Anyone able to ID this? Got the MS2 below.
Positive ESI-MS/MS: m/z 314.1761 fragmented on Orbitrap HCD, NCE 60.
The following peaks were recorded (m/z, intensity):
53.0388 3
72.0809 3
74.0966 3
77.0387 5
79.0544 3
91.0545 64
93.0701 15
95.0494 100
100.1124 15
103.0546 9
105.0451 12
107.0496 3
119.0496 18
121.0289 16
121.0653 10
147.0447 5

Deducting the [M+H]+ adduct from the precursor gives 314.1761 - 1.0073 = 313.1688 Da.
Exam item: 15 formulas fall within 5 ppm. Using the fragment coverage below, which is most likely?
C16H24FNO4 -0.4 ppm, 94%
C12H23N7OS +1.1 ppm, 92%
C19H23NO3 +3.3 ppm, 96%
C17H20FN5 -4.6 ppm, 46%
Formula C19H23NO3 matches the most product ion signal (+3.3 ppm, 9 rings plus double bonds).
Assign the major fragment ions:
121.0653 C8H9O+, loss of C11H15NO2
121.0289 C7H5O2+, loss of C12H19NO
119.0496 C8H7O+, loss of C11H17NO2
103.0546 C8H7+, loss of C11H17NO3
95.0494 C6H7O+, loss of C13H17NO2
93.0701 C7H9+, loss of C12H15NO3
91.0545 C7H7+, loss of C12H17NO3
Substructures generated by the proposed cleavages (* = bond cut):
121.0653 *CCOc1ccccc1
121.0289 *Oc1ccccc1C(*)=O
119.0496 *CCOc1ccccc1
95.0494 *Oc1ccccc1
Compound: CCN(CC)C(=O)c1ccccc1OCCOc1ccccc1; Formula: C19H23NO3
